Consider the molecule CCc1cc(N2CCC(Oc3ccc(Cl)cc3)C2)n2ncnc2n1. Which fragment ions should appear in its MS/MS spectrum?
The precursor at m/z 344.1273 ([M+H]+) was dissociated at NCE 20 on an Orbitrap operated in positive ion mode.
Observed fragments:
Weak, <5% | 217.1324
Medium, 5-30% | 176.0933 [C8H10N5+]
Strong, >30% | 344.1273 [C17H19ClN5O+]
